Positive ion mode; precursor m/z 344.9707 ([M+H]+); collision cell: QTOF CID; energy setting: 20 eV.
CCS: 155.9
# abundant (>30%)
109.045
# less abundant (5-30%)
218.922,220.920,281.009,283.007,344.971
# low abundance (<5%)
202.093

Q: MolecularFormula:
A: C12H10BrFN2O2S
Q: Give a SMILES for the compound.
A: O=S(=O)(Cc1cccc(F)c1)Nc1ncccc1Br
Q: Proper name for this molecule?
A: N-(3-bromopyridin-2-yl)-1-(3-fluorophenyl)methanesulfonamide
